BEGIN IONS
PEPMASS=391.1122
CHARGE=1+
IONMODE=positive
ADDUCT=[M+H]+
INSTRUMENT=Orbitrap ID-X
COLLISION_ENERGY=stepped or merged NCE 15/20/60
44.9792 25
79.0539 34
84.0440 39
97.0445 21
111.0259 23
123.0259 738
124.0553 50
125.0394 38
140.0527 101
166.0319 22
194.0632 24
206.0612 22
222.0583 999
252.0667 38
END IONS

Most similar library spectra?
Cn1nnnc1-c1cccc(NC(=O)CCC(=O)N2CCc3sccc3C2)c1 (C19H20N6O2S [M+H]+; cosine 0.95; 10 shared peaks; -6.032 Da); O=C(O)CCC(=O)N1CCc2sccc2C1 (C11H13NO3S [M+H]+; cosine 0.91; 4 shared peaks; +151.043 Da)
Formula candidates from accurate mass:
C19H19FN2O4S (-0.1 ppm), C14H22F3O7P (-1.5 ppm), C20H15FN6S (-3.5 ppm), C19H22ClF3OS (+4.4 ppm); 90 CHNOPSFCl formulas within 5 ppm
What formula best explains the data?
C19H19FN2O4S
What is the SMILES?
O=C(CCC(=O)N1CCc2sccc2C1)NC(C(=O)O)c1ccccc1F
